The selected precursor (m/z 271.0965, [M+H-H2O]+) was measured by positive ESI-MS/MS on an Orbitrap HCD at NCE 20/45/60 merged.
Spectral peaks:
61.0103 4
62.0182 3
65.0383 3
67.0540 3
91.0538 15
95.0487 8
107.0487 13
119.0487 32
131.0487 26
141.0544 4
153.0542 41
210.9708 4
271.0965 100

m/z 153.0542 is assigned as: C8H9O3+
Do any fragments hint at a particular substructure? 107.0487 = hydroxybenzyl; 91.0538 = benzyl/tropylium
What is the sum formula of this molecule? C16H16O5
Chemical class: Linear 1,3-diarylpropanoids
Groups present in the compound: ketone; phenol; methoxy; benzene ring
In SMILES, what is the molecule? c1cc(O)ccc1C(=O)CCc1c(O)cc(O)cc1OC
Known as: Loureirin D
